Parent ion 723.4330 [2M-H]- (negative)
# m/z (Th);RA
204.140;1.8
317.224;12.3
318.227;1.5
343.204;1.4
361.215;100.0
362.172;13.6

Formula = C20H30N2O4
Fragments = 361.215 C20H29N2O4-, 317.224 C19H29N2O2-
Smiles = CC1CN(Cc2ccc(C(=O)NC(C)(C)CCC(=O)O)cc2)CC(C)O1
Instrument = Bruker timsTOF Pro 2
Collision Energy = stepped 20/40/60 eV
Ccs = 273.0
